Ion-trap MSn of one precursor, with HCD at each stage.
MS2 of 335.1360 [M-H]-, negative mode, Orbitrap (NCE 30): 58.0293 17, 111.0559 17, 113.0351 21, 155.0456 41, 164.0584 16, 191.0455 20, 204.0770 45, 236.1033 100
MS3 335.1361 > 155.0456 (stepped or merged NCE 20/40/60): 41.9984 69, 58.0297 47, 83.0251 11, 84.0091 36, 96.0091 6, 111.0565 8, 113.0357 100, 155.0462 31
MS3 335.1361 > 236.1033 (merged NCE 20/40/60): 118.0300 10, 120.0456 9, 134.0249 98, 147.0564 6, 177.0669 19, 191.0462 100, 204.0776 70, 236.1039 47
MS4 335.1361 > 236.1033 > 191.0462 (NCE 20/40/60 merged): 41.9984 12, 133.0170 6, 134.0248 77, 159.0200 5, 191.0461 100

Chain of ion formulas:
C15H19N4O5- -(C9H12N2O2)-> C6H7N2O3-
C15H19N4O5- -(C4H5NO2)-> C11H14N3O3- -(C2H7N)-> C9H7N2O3-
- Assigned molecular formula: C15H20N4O5
- Tentative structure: CNC(=O)c1ccc(OC)c(NC(=O)CNC(=O)CNC(C)=O)c1
